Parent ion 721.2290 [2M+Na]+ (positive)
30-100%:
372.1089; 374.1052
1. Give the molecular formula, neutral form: C17H20ClN3O3
2. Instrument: Bruker timsTOF Pro 2
3. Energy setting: 40 eV
4. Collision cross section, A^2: 255.9
